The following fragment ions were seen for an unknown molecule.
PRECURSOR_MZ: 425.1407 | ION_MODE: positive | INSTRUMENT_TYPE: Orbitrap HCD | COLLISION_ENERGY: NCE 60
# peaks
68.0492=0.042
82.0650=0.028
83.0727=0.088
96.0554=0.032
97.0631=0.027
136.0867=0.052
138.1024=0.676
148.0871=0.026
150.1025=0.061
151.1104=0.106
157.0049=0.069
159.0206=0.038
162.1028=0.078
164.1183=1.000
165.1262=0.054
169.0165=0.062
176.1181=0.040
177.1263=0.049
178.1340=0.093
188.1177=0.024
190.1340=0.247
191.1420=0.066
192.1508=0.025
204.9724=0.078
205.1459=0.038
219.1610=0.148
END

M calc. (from [M+H]+): 425.1407 - 1.0073 = 424.1334 Da
Mass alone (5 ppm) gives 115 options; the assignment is C19H25ClN4O3S, error -0.4 ppm, RDBE 9.
Explaining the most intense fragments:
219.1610 C12H19N4+, loss of C7H7ClO3S
190.1340 C11H16N3+, loss of C8H10ClNO3S
178.1340 C10H16N3+, loss of C9H10ClNO3S
164.1183 C9H14N3+, loss of C10H12ClNO3S
151.1104 C8H13N3+, loss of C11H13ClNO3S
138.1024 C7H12N3+, loss of C12H14ClNO3S
83.0727 C5H9N+, loss of C14H17ClN3O3S
Fragmentation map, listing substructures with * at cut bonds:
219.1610 *N1CCCC(c2nnc3n2CCCCC3)C1
151.1104 *C(*)c1nnc2n1CCCCC2
138.1024 *c1nnc2n1CCCCC2
83.0727 *C1CCCN(*)C1
Conclusion: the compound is COc1ccc(S(=O)(=O)N2CCCC(c3nnc4n3CCCCC4)C2)cc1Cl, formula C19H25ClN4O3S.
Can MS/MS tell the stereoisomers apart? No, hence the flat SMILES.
